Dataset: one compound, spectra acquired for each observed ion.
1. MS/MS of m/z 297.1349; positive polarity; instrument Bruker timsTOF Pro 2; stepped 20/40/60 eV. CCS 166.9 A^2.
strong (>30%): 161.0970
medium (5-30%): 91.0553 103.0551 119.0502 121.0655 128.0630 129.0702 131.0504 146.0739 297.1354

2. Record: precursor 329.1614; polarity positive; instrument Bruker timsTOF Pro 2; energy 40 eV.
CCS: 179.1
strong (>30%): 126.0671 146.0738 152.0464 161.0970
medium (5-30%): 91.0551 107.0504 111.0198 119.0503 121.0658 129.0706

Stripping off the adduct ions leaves 328.1538 from 297.1349 as [M+H-CH3OH]+; 328.1541 from 329.1614 as [M+H]+.
Elemental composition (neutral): C17H20N4O3. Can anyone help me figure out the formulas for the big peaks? from the [M+H-CH3OH]+ precursor, 161.0970 C11H13O+; 131.0504 C9H7O+; 129.0702 C10H9+; 121.0655 C8H9O+; 91.0553 C7H7+. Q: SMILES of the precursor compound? COc1ccc(C(NC(=O)Nc2cncnc2OC)C2CC2)cc1.
